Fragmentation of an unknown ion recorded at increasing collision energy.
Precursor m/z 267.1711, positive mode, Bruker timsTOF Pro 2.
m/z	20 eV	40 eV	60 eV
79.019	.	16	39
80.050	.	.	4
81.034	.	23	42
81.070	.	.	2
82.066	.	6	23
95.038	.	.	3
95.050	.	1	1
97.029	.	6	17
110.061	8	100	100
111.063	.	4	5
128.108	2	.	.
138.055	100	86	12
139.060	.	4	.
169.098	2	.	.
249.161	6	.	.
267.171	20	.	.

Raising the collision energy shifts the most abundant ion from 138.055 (C7H8NO2+) to 110.061 (C6H8NO+).
Which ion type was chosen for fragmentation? [M+H]+. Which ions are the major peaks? 138.055 C7H8NO2+; 110.061 C6H8NO+; 97.029 C5H5O2+; 82.066 C5H8N+; 81.034 C5H5O+; 79.019 C5H3O+. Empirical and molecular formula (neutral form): C14H22N2O3. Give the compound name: 5-{[(2-hydroxycyclohexyl)(methyl)amino]methyl}-N-methylfuran-2-carboxamide. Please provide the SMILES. C1(O)CCCCC1N(C)Cc1ccc(C(=O)NC)o1.
